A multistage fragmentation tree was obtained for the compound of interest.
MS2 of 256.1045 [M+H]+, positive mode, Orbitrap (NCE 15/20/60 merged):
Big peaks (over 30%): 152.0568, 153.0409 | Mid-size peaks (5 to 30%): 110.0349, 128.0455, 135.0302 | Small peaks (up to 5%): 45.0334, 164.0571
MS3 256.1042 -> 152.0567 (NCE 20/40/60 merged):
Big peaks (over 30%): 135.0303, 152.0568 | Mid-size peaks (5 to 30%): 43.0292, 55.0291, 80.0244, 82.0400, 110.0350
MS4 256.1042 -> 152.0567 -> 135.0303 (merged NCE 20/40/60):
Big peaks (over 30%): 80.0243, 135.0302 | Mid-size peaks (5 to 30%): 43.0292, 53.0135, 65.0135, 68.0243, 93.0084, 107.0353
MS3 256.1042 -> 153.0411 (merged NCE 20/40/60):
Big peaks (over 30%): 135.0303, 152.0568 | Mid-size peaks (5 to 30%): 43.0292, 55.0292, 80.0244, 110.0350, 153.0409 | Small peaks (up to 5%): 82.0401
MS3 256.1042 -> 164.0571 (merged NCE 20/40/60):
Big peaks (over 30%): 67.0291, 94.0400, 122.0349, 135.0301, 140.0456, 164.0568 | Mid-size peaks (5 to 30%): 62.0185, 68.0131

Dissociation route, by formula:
C9H14N5O4+ -(C4H8O3)-> C5H6N5O+ -(H3N)-> C5H3N4O+
C9H14N5O4+ -(C3H8O3)-> C6H6N5O+
1. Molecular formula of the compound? C9H13N5O4
2. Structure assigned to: Ganciclovir
3. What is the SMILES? Nc1nc(=O)c2ncn(COC(CO)CO)c2[nH]1
4. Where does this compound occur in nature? Homo sapiens, Acremonium persicinum
